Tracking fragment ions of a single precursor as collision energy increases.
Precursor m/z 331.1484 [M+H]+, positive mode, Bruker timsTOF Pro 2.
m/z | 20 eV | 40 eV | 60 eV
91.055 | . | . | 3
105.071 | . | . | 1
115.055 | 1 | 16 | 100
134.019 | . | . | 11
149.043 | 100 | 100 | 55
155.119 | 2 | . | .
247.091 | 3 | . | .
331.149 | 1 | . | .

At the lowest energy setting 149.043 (C9H9S+) is the base peak; at the highest, 115.055 (C9H7+) is.
1. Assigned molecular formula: C18H22N2O2S
2. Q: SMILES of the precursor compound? c1cccc2c1CCSC2C(=O)N(CCC#N)C1CCOCC1
